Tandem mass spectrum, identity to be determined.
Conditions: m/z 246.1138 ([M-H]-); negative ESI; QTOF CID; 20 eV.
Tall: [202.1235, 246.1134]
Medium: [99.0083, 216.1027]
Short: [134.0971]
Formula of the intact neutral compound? C14H17NO3
Q: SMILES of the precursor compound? CCCc1ccc(N2CC(C(=O)O)CC2=O)cc1
